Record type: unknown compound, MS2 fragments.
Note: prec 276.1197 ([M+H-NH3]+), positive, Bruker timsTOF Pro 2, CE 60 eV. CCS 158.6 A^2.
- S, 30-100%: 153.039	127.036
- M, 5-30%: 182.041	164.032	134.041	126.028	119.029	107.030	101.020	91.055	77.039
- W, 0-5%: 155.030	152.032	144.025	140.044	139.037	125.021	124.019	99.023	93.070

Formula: C16H18F2N2O. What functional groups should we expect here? amide; primary amine; benzene ring; aryl fluoride. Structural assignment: C1C(C(=O)N2Cc3cc(F)c(F)cc3C2)CC2CC(N)C12.
